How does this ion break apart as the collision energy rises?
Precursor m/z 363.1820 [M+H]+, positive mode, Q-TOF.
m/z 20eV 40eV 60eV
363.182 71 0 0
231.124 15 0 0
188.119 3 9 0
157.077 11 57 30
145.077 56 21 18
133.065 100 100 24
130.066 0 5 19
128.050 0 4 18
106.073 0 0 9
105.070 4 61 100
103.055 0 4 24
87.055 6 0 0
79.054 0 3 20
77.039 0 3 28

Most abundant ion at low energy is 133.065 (C9H9O+); at high energy it is 105.070 (C8H9+).
Fragments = 231.124 C12H15N4O+; 157.077 C10H9N2+; 145.077 C9H9N2+; 133.065 C9H9O+; 130.066 C9H8N+; 128.050 C9H6N+; 105.070 C8H9+; 103.055 C8H7+
Formula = C21H22N4O2
Smiles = CN(Cc1cnn(-c2ccccc2)c1)C(=O)NC1CCOc2ccccc21
